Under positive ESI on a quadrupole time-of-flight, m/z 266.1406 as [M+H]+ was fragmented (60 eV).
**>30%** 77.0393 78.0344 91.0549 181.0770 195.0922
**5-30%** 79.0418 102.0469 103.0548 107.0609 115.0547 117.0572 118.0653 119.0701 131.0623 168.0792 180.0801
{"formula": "C15H15N5", "groups": "benzene ring, pyridine", "smiles": "n1ccccc1NCc1cccc(Cn2cncn2)c1"}
